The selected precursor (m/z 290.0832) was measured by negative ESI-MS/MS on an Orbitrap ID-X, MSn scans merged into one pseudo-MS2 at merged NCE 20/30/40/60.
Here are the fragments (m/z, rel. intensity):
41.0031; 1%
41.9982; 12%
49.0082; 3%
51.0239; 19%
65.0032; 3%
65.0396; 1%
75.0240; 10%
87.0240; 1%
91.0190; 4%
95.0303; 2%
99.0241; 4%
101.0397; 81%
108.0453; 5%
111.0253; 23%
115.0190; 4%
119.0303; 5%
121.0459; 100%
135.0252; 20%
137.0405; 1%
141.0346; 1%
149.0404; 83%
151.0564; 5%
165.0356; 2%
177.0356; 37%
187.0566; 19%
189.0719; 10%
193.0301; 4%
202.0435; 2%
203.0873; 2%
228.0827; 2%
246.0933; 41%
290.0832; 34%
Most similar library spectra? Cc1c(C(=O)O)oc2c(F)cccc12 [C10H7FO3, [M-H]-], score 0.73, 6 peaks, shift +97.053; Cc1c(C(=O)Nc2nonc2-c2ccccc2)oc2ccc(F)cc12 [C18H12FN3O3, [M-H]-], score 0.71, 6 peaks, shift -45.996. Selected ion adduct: [M-H]-. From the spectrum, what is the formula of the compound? C15H14FNO4. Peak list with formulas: 149.0404 C9H6FO-; 121.0459 C8H6F-; 101.0397 C8H5-. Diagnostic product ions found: 41.9982 = cyanate. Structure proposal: Cc1c(C(=O)N2CCCC2C(=O)O)oc2c(F)cccc12.
